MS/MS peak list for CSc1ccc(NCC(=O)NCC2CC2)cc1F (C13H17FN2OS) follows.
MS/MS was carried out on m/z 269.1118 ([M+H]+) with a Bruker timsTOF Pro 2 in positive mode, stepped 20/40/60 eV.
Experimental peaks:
# peak_mz	intensity	ion
72.081	0.03	C4H10N+
100.076	0.12	C5H10NO+
122.040	0.06	C7H5FN+
123.048	0.04	C7H6FN+
124.055	0.03	C7H7FN+
127.002	0.05	C6H4FS+
128.009	0.03	C6H5FS+
142.017	0.09
154.013	0.11	C7H5FNS+
155.020	0.43	C7H6FNS+
157.036	0.03	C7H8FNS+
170.044	1.00	C8H9FNS+
172.041	0.07
269.112	0.05	C13H18FN2OS+
